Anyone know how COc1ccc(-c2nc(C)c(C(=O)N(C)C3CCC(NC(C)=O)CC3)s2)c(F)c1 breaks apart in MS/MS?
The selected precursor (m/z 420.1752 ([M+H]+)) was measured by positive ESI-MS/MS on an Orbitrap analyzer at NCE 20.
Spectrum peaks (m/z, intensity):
60.044:14[C2H6NO+] 81.070:3[C6H9+] 98.096:3[C6H12N+] 112.112:3[C7H14N+] 140.107:94[C8H14NO+] 224.054:3[C11H11FNOS+] 250.033:26[C12H9FNO2S+] 281.076:28 361.138:10[C19H22FN2O2S+] 420.175:100[C21H27FN3O3S+]
